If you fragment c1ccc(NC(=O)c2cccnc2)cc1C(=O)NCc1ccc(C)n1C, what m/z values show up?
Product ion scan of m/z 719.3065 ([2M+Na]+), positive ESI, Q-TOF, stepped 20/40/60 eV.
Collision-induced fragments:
108.0802 (7)[C7H10N+] 205.1087 (5)
225.0640 (3) 264.0744 (38)[C13H11N3NaO2+]
371.1479 (100)[C20H20N4NaO2+]
